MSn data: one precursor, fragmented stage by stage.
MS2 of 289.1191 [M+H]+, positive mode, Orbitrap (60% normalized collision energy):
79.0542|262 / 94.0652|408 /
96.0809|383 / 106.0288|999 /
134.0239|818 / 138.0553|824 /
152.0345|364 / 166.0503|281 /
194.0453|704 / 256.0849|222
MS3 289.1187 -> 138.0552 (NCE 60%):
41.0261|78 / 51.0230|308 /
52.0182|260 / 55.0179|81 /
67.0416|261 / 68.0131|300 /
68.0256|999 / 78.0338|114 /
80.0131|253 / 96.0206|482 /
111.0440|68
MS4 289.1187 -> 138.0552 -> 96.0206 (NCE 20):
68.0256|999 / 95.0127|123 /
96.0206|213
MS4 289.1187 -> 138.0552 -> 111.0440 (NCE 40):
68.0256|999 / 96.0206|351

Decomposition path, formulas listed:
C15H17N2O4+ -(C8H9NO2)-> C7H8NO2+ -(C2H4N)-> C5H4O2+
C15H17N2O4+ -(C8H9NO2)-> C7H8NO2+ -(CHN)-> C6H7O2+
Identify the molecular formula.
C15H16N2O4
Classification:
Benzodiazepines / 1,4-benzodiazepines
NP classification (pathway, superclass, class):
Alkaloids / Anthranilic acid alkaloids
Can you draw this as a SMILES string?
CC=C1CC2C(=O)Nc3cc(O)c(OC)cc3C(=O)N2C1
Proposed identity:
Oxotomaymycin
Taxonomic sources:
Streptomyces achromogenes
